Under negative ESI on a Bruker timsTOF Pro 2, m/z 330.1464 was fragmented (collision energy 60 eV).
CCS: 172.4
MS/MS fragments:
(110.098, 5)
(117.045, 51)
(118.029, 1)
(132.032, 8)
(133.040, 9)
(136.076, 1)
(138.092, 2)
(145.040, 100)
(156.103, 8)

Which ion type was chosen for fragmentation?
[M-H]-
Monoisotopic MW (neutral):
331.1532
Formula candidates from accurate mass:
C12H24F3N3O2S (-1.4 ppm), C17H21N3O4 (+1.4 ppm), C17H22ClN5 (-8.1 ppm), C10H26N3O7P (+8.6 ppm); 43 CHNOPSFCl formulas within 10 ppm
What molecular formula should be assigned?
C17H21N3O4
Which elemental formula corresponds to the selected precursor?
C17H20N3O4-
Give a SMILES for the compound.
O=c1[nH]c2ccccc2n1CC(=O)N1CCCCC1CCC(=O)O
Which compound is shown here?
3-{1-[2-(2-oxo-2,3-dihydro-1H-1,3-benzodiazol-1-yl)acetyl]piperidin-2-yl}propanoic acid
